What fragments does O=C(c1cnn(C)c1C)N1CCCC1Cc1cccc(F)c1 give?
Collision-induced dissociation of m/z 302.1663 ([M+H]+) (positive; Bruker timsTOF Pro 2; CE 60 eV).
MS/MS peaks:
strong (>30%): 109.045 123.056
medium (5-30%): 82.029 83.030 115.055 133.045
weak (<5%): 135.061 146.053
CCS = 167.5
